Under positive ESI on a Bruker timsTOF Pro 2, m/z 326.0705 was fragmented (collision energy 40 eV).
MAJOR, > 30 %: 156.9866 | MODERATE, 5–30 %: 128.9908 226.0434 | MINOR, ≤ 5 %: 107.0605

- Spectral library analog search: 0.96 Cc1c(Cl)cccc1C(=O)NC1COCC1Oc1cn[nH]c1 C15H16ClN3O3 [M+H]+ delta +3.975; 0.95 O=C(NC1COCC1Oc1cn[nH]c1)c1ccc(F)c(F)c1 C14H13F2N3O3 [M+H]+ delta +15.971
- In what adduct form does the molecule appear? [M+H]+
- What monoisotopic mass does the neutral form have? 325.0629
- Candidate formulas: C14H13ClFN3O3 (+0.9 ppm), C10H14F3N5S2 (-3.2 ppm), C10H11F4N5OS (+3.6 ppm), C12H9F6N3O (-5.4 ppm); 79 CHNOPSFCl formulas within 10 ppm
- Which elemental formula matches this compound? C14H13ClFN3O3
- Which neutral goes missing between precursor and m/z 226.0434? C3H4N2O2
- What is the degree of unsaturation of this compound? 9
- Structure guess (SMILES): O=C(NC1COCC1Oc1cn[nH]c1)c1cccc(F)c1Cl
